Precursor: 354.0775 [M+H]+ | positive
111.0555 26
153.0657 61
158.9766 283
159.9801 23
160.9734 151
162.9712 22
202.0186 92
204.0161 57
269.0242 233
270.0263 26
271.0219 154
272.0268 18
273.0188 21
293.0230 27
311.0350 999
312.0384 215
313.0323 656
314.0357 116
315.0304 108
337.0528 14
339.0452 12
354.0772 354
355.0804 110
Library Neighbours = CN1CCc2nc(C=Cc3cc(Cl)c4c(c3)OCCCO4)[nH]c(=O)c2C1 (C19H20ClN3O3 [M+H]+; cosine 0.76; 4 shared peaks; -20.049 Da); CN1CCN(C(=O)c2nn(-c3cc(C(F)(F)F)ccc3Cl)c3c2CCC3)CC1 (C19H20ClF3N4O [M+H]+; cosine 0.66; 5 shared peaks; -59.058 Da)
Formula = C16H17Cl2N3O2
Name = 3-amino-N-{1-[(3,4-dichlorophenyl)methyl]-6-oxo-1,6-dihydropyridin-3-yl}butanamide
Smiles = CC(N)CC(=O)Nc1ccc(=O)n(Cc2ccc(Cl)c(Cl)c2)c1
Instrument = Bruker timsTOF Pro 2
Collision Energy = 20 eV
Ccs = 181.3
